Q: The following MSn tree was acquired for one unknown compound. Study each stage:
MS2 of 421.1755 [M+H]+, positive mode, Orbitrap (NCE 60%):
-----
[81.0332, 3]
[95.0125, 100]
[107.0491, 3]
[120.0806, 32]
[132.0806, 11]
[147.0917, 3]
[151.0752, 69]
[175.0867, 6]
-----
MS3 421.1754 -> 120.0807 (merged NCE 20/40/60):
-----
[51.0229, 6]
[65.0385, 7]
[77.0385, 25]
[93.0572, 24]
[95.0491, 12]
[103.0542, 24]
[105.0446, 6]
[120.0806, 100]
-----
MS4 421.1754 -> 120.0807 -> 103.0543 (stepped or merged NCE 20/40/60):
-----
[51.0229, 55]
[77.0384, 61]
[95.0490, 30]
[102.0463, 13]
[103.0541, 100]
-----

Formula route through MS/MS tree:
C24H25N2O5+ -(C16H15NO5)-> C8H10N+ -(H3N)-> C8H7+
FORMULA: C24H24N2O5
SMILES: COc1ccc(CC(=O)Nc2ccc3c(c2)CN(C(=O)c2ccco2)CC3)cc1OC
